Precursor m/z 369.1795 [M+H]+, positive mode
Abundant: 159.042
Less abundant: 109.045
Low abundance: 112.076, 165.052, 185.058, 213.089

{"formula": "C19H23F3N2O2", "precursor_ion": "C19H24F3N2O2+", "fragments": "159.042 C8H6F3+, 112.076 C6H10NO+, 109.045 C7H6F+", "name": "N-[2-(cyclopropylformamido)ethyl]-1-[3-(trifluoromethyl)phenyl]cyclopentane-1-carboxamide", "smiles": "C1(C(=O)NCCNC(=O)C2CC2)(c2cccc(C(F)(F)F)c2)CCCC1", "instrument": "Bruker timsTOF Pro 2", "collision_energy": "60 eV", "ccs": "189.2"}
